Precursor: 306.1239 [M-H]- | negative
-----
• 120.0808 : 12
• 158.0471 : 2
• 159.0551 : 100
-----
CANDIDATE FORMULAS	C13H18ClN7 (-0.1 ppm), C10H18F5N3O2 (-2.4 ppm), C18H17N3O2 (-2.9 ppm), C11H22F4NO2P (-4.1 ppm); 15 CHNOPSFCl formulas within 5 ppm
FORMULA	C18H17N3O2
FRAGMENTS	159.0551 C9H7N2O-; 120.0808 C8H10N-
GROUPS	amide; benzene ring; pyridine
SMILES	c1(C)ccc(NC(=O)c2c[nH]c3nc(C)ccc3c2=O)cc1C
INSTRUMENT	Orbitrap ID-X
COLLISION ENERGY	NCE 60
